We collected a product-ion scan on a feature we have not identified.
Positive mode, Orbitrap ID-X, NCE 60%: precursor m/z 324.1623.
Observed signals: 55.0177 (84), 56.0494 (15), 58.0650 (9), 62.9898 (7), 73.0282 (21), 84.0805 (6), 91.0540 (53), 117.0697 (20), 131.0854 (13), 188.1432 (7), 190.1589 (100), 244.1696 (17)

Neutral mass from [M+H]+: 324.1623 - 1.0073 = 323.1550 Da.
There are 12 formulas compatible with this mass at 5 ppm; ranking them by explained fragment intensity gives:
C17H25NO3S -1.5 ppm, 100%
C15H19F2N5O -2.3 ppm, 87%
C11H26N5O2PS +1.7 ppm, 86%
The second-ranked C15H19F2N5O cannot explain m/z 62.9898, whereas C17H25NO3S assigns it as CH3OS+.
Top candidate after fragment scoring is C17H25NO3S at -1.5 ppm with RDBE 6.
Explaining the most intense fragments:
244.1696 C16H22NO+, loss of CH4O2S
190.1589 C13H20N+, loss of C4H6O3S
117.0697 C9H9+, loss of C8H17NO3S
91.0540 C7H7+, loss of C10H19NO3S; benzyl/tropylium
55.0177 C3H3O+, loss of C14H23NO2S
Structure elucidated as CS(=O)(=O)CCC(=O)N1CCC(CCc2ccccc2)CC1; its formula is C17H25NO3S.
